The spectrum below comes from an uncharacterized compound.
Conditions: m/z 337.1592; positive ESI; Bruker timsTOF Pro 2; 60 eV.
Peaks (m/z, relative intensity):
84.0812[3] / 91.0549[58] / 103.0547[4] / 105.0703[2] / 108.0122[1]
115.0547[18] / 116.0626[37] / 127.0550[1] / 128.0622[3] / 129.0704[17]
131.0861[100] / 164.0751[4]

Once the [M+H]+ adduct is accounted for, M = 337.1592 - 1.0073 = 336.1519 Da.
48 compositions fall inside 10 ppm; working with C17H24N2O3S (+3.5 ppm; RDBE 7).
Formulas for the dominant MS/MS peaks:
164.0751 C6H14NO2S+, loss of C11H11NO
131.0861 C10H11+, loss of C7H14N2O3S
129.0704 C10H9+, loss of C7H16N2O3S
116.0626 C9H8+, loss of C8H17N2O3S
115.0547 C9H7+, loss of C8H18N2O3S
103.0547 C8H7+, loss of C9H18N2O3S
91.0549 C7H7+, loss of C10H18N2O3S; benzyl/tropylium
Which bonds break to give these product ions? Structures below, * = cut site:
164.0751 *N1CCS(=O)(=O)C(C)C1C
131.0861 *Cc1ccc2c(c1)CCC2
129.0704 *Cc1ccc2c(c1)CCC2
116.0626 *c1ccc2c(c1)CCC2
These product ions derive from CC1C(C)S(=O)(=O)CCN1C(=O)NCc1ccc2c(c1)CCC2, molecular formula C17H24N2O3S.
